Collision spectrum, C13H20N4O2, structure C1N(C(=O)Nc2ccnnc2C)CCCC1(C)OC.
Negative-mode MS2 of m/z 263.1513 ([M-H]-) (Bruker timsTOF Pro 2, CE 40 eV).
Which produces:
LARGE (30-100%): 134.036,108.057,231.126
MEDIUM (5-30%): 93.046
SMALL (0-5%): 263.152
Collision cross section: 165.0
